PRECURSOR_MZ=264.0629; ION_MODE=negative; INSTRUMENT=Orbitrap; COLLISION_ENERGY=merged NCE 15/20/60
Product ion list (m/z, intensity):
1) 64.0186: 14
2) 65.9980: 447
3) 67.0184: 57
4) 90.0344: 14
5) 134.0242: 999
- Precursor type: [M-H]-
- Which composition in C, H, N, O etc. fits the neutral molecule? C11H11N3O5
- Elemental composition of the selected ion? C11H10N3O5-
- MS2 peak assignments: 134.0242 C7H4NO2-, 67.0184 C4H3O-, 65.9980 C3NO-
- Can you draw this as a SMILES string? NC(=O)C(O)CNC(=O)c1cc(-c2ccco2)on1
